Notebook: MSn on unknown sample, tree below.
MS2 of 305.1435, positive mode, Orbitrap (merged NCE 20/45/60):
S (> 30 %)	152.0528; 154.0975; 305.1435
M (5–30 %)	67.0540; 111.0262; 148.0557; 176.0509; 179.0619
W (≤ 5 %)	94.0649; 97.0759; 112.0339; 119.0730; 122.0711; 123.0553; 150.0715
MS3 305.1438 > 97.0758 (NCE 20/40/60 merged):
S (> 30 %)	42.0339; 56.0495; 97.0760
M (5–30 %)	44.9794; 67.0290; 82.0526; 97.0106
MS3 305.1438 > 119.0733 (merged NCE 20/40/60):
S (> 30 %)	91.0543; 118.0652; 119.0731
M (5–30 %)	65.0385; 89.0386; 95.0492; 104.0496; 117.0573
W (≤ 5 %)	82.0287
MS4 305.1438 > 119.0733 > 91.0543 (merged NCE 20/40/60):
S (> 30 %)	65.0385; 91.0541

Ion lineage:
C15H21N4OS+ -(C10H12N2OS)-> C5H9N2+
1. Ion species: [M+H]+
2. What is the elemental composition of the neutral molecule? C15H20N4OS
3. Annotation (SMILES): COc1nc(C)cc(N(C)Cc2nc3c(s2)CCCC3)n1
